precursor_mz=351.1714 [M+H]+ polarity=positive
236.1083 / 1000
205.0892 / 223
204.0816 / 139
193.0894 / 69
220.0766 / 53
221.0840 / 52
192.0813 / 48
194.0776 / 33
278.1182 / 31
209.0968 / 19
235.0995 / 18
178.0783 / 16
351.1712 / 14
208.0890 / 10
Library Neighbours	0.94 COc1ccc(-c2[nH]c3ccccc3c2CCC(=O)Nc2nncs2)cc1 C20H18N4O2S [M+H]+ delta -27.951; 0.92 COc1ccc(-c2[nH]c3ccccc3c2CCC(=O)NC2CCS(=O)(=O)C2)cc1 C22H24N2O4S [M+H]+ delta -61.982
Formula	C21H22N2O3
Smiles	COc1ccc(-c2[nH]c3ccccc3c2CCC(=O)N2CCCO2)cc1
Instrument	Bruker timsTOF Pro 2
Collision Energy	20/40/60 eV combined
Ccs	182.2
